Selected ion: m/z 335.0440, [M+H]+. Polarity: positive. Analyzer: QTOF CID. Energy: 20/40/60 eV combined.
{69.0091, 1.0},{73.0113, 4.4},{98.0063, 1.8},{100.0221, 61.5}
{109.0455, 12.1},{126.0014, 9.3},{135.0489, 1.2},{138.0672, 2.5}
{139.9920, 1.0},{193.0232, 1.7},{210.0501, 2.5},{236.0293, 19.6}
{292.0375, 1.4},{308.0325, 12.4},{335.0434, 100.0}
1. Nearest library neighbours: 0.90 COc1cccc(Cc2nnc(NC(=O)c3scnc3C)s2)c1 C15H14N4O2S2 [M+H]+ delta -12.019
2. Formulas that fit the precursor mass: C7H8F5N6O2P (+0.2 ppm), C16H15ClN2S2 (+0.6 ppm), C14H11FN4OS2 (+2.7 ppm), C14H12ClN4O2P (-5.7 ppm); 109 CHNOPSFCl formulas within 10 ppm
3. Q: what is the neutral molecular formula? C14H11FN4OS2
4. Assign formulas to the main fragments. 236.0293 C10H7FN3OS+; 126.0014 C5H4NOS+; 109.0455 C7H6F+; 100.0221 C4H6NS+
5. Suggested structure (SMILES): Cc1ncsc1C(=O)Nc1nnc(Cc2cccc(F)c2)s1
